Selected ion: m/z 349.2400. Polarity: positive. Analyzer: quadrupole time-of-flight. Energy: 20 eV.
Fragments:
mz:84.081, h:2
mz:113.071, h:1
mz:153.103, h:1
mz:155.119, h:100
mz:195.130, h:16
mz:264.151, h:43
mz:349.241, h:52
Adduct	[M+H]+
Candidate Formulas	C19H29FN4O (+0.5 ppm), C9H27F3N10O (+1.7 ppm), C14H29F5N4 (+4.3 ppm), C18H33FO5 (+4.4 ppm); 19 CHNOPSFCl formulas within 10 ppm
Formula	C19H29FN4O
Fragments	264.151 C14H19FN3O+; 195.130 C11H16FN2+; 155.119 C8H15N2O+
Smiles	CCN(CCNC(=O)N1CCC(Nc2ccccc2F)CC1)C1CC1
